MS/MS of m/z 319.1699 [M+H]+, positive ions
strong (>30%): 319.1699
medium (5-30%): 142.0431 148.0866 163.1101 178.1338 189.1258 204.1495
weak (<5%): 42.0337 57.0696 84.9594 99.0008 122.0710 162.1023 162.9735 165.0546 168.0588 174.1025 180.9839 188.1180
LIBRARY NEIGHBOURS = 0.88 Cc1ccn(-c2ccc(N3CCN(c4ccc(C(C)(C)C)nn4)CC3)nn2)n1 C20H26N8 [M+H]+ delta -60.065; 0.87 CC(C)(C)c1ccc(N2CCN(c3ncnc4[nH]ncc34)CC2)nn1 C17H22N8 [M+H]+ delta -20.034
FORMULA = C15H22N6S
FRAGMENTS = 204.1495 C12H18N3+, 189.1258 C11H15N3+, 178.1338 C10H16N3+, 163.1101 C9H13N3+, 142.0431 C5H8N3S+
DIAGNOSTIC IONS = 57.0696 = butyl cation
GROUPS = piperazine
SMILES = Cc1nnc(N2CCN(c3ccc(C(C)(C)C)nn3)CC2)s1
INSTRUMENT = Orbitrap ID-X
COLLISION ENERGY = stepped or merged NCE 15/20/45/60
